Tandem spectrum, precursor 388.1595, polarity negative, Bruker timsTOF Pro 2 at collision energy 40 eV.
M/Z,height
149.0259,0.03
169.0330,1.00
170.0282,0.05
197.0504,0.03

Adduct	[M-H]-
Neutral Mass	389.1663
Formula	C19H21F2N5O2
Fragments	169.0330 C6H3F2N4-
Smiles	COc1ccc(C2(CNc3ccc4nnc(C(F)F)n4n3)CCOCC2)cc1
